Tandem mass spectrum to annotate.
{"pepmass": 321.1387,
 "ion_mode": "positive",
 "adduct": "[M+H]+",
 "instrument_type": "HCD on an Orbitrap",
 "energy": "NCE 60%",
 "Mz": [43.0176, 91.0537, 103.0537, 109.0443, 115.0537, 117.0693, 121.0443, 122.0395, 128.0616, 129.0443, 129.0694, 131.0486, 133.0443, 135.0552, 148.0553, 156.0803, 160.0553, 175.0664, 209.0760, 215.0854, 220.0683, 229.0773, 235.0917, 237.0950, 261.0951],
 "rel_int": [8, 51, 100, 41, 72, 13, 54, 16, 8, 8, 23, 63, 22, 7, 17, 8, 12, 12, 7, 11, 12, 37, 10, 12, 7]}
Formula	C20H17FN2O
Smiles	Cc1noc2c1N=C(c1ccc(F)cc1)CC(c1ccccc1)C2
